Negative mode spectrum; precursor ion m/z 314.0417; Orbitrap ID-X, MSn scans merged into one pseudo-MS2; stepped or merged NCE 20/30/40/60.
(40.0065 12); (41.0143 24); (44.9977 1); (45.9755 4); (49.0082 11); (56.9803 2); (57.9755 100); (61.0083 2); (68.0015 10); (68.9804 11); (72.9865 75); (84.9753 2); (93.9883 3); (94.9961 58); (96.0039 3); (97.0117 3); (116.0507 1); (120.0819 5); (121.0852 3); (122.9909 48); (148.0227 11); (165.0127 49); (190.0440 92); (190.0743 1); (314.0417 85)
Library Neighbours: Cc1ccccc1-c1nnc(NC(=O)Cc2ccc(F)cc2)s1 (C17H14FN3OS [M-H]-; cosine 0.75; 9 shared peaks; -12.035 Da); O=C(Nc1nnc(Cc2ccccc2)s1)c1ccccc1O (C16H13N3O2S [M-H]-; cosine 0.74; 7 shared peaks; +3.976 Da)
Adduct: [M-H]-
Formula: C15H13N3OS2
Fragments: 190.0440 C9H8N3S-, 122.9909 C6H3OS-, 97.0117 C5H5S-, 96.0039 C5H4S-, 94.9961 C5H3S-
Smiles: O=C(Cc1cccs1)Nc1nnc(Cc2ccccc2)s1
